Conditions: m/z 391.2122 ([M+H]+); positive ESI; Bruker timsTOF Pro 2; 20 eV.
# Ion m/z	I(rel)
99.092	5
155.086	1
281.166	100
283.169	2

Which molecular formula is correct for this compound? C23H26N4O2. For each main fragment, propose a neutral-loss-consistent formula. 281.166 C18H21N2O+, 99.092 C5H11N2+. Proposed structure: CC(C(=O)N1CCN(C)C(c2nc(C3CC3)no2)C1)c1ccc2ccccc2c1.
